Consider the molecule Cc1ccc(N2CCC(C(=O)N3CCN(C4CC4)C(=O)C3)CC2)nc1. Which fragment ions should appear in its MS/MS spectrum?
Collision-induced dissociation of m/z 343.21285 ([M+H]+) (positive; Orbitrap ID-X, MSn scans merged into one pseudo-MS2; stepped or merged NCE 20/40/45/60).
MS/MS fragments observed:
65.03849,268  92.04939,75  109.07588,103  110.05991,213  121.07586,1000  147.09151,193  159.09153,37  173.10735,180  175.12304,384  185.10734,86  203.11791,592  343.21230,720
